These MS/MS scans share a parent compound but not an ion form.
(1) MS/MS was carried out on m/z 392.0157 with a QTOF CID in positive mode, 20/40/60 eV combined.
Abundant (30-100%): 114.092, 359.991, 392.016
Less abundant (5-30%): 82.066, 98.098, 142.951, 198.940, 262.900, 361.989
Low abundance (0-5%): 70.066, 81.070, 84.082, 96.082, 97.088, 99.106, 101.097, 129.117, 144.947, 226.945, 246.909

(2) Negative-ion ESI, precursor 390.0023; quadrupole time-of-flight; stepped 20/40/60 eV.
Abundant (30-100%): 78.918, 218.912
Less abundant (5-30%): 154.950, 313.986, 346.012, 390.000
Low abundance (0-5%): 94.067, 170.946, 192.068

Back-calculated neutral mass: 391.0084 from 392.0157 as [M+H]+; 391.0096 from 390.0023 as [M-H]-.
{"formula": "C14H18BrNO5S", "fragments": "from the [M+H]+ precursor, 359.991 C13H15BrNO4S+, 198.940 C7H4BrO2+, 114.092 C6H12NO+, 98.098 C6H12N+, 82.066 C5H8N+", "smiles": "COC1CCN(S(=O)(=O)c2ccc(C(=O)O)cc2Br)CC1C"}
